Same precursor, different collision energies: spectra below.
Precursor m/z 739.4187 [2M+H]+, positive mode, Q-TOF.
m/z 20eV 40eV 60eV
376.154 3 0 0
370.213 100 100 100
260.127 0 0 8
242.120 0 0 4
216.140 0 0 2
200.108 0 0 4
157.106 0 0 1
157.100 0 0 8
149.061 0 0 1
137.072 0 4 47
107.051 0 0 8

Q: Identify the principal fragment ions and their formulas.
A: 370.213 C21H28N3O3+, 137.072 C7H9N2O+
Q: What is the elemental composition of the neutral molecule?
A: C21H27N3O3
Q: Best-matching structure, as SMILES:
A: Cc1nn(C)c(C)c1C(=O)N1CCC(C(CC(=O)O)c2ccccc2)CC1
